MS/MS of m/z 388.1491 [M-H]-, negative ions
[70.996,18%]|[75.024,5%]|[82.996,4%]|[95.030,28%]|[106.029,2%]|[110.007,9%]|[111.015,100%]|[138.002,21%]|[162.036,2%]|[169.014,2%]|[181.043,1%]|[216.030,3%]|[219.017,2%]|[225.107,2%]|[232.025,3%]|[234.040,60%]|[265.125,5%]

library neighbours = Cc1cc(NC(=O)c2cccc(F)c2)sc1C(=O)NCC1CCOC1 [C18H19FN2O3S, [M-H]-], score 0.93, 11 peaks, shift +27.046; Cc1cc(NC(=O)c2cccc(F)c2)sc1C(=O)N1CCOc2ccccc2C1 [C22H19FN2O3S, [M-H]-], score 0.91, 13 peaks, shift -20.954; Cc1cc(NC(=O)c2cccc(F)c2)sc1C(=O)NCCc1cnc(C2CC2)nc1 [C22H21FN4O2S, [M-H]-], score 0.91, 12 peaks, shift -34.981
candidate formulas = C14H27Cl2F2N5O (+0.8 ppm), C20H24FN3O2S (-2.4 ppm), C15H21F6N3O2 (+6.6 ppm), C18H21ClFN7 (+8.4 ppm); 101 CHNOPSFCl formulas within 10 ppm
formula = C20H24FN3O2S
precursor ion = C20H23FN3O2S-
fragments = 234.040 C12H9FNOS-; 138.002 C6H4NOS-; 111.015 C5H5NS-; 110.007 C5H4NS-; 95.030 C6H4F-
groups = amide, secondary amine, benzene ring, piperidine, thiophene, aryl fluoride
smiles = Cc1cc(NC(=O)c2cccc(F)c2)sc1C(=O)NCCC1CCCNC1
instrument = Bruker timsTOF Pro 2
collision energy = 60 eV
ccs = 204.7
